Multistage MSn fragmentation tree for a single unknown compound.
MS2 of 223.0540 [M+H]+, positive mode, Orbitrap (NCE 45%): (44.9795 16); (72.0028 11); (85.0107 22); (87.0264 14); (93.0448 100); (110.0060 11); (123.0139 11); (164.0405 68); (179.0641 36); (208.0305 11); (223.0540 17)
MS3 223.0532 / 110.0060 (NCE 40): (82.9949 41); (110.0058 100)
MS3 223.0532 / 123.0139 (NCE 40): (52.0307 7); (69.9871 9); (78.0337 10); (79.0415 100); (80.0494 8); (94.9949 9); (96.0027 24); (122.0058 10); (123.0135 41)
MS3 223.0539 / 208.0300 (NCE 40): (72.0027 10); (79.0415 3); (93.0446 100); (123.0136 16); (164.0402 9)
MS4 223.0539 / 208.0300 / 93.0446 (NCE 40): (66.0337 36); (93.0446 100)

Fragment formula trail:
C10H11N2O2S+, minus C5H7NO2 gives C5H4NS+
C10H11N2O2S+, minus C4H6NO2 gives C6H5NS+
C10H11N2O2S+, minus CH3 gives C9H8N2O2S+
FORMULA: C10H10N2O2S
SMILES: CCc1nc(-n2cccc2)sc1C(=O)O
